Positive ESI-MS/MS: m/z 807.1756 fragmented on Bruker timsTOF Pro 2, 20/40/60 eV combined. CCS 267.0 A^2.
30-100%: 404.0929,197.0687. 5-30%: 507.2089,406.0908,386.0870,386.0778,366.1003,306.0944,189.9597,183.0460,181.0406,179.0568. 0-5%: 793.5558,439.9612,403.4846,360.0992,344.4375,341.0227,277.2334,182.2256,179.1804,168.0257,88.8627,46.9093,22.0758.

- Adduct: [2M+H]+
- Candidate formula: C18H17N3O6S
- Output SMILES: COc1cc(C(=O)O)cc(NS(=O)(=O)c2cnn(-c3ccccc3)c2)c1OC
